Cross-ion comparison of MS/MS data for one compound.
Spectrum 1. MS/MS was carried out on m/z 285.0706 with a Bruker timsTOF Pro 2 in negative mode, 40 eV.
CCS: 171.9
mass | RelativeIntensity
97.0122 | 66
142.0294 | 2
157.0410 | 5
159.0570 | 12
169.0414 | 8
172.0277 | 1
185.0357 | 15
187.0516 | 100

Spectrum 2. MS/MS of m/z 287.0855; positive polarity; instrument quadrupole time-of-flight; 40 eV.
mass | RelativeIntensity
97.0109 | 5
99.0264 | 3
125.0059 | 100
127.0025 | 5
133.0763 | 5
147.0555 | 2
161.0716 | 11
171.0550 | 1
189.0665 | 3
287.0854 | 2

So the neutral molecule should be 286.0779 from 285.0706 as [M-H]-; 286.0782 from 287.0855 as [M+H]+.
Top-ranked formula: C15H14N2O2S
Give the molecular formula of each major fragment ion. from the [M+H]+ precursor, 161.0716 C9H9N2O+, 133.0763 C8H9N2+, 125.0059 C6H5OS+, 99.0264 C5H7S+, 97.0109 C5H5S+
Give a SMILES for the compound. Cc1ccc(C(=O)Nc2ccc3c(c2)CCC(=O)N3)s1
